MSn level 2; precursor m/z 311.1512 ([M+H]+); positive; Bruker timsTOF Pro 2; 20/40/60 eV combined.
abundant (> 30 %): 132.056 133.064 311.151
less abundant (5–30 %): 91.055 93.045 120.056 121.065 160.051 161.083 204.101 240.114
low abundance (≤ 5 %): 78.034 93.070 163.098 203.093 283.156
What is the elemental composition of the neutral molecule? C17H18N4O2. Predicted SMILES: Cc1ccc(OCC(=O)N(C)Cc2nnc3ccccn23)cc1.
